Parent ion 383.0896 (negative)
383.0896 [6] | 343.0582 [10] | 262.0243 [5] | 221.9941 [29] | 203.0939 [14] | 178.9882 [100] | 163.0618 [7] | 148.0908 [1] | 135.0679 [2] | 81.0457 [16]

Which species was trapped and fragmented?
[M-H]-
Predicted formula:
C17H16ClF3N4O
Identify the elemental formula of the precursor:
C17H15ClF3N4O-
Give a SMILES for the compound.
C1(c2nnc(CNC(=O)c3cc(Cl)cc(C(F)(F)F)c3)n2C2CC2)CC1
MS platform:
Bruker timsTOF Pro 2
Which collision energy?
40 eV
CCS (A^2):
188.6
